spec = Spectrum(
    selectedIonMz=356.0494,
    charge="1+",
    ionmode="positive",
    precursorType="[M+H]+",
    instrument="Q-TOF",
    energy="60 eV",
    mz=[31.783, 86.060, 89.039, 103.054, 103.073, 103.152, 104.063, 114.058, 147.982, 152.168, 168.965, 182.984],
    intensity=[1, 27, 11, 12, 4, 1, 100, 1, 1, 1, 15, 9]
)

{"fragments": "168.965 C7H6Br+; 104.063 C8H8+; 103.054 C8H7+; 86.060 C4H8NO+", "formula": "C15H18BrNO4", "groups": "carboxylic acid, amide, benzene ring, morpholine, aryl bromide", "smiles": "CC(CC(=O)N1CCOC(C(=O)O)C1)c1ccccc1Br"}
